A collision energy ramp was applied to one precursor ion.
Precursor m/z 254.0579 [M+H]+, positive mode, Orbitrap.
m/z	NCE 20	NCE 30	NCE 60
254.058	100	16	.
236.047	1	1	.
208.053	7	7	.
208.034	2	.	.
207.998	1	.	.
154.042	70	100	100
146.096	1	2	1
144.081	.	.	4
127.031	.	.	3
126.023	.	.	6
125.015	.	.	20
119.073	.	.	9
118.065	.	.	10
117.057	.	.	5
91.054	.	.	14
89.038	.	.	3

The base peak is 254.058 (C12H13ClNO3+) when the collision energy is low and 154.042 (C8H9ClN+) when it is high.
Can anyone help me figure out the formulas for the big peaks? 154.042 C8H9ClN+; 125.015 C7H6Cl+; 91.054 C7H7+. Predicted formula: C12H12ClNO3. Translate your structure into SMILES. Cc1ccc(Cl)cc1N1CC(C(=O)O)CC1=O.
